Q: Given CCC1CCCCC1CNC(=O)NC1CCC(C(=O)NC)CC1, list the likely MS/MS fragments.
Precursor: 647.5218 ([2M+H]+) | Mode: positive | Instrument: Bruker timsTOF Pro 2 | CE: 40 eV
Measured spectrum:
Tall [over 30%]: 142.159 [C9H20N+],157.134 [C8H17N2O+],183.115 [C9H15N2O2+],324.266 [C18H34N3O2+]. Medium [5 to 30%]: 140.104. Short [up to 5%]: 83.086 [C6H11+],246.065.
